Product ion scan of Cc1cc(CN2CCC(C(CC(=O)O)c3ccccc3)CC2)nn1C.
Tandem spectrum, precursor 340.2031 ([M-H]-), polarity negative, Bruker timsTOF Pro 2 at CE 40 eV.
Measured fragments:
77.039	16% <C6H5->
107.061	65% <C6H7N2->
147.081	9% <C10H11O->
294.199	73% <C19H24N3->
340.205	100% <C20H26N3O2->
Collision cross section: 187.4
